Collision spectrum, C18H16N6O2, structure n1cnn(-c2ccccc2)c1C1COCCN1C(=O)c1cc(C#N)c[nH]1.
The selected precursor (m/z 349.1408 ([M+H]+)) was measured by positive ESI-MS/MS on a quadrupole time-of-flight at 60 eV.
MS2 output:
77.0398:7[C6H5+] 86.0609:28[C4H8NO+] 91.0300:2[C5H3N2+] 91.0551:6 92.0500:2 104.0505:6 119.0244:4[C6H3N2O+] 119.0610:11[C7H7N2+] 146.0720:100[C8H8N3+]
